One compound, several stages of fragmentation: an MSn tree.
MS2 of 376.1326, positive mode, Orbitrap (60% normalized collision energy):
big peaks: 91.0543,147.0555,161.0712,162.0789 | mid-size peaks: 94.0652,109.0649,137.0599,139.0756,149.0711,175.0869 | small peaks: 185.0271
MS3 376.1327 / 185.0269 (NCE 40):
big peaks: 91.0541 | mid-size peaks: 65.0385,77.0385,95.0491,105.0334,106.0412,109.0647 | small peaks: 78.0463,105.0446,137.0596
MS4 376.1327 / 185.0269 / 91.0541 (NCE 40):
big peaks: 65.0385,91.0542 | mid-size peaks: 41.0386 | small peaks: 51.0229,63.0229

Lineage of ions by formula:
C18H22N3O4S+, minus C10H13N3O gives C8H9O3S+, minus CH2O3S gives C7H7+
- Precursor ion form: [M+H]+
- Neutral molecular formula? C18H21N3O4S
- Give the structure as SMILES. o1cccc1-c1cn(C)c(CCNS(=O)(=O)c2ccc(OC)cc2C)n1
